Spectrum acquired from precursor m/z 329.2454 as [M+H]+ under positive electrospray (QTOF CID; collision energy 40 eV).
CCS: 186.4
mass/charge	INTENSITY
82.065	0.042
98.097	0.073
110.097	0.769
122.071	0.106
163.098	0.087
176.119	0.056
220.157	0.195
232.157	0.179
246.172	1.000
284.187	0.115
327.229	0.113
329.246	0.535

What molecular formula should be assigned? C18H28N6
Double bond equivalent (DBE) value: 8
SMILES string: c1nc(N2CCN3CCCC3C2)cc(N2CCN3CCCC3C2)n1
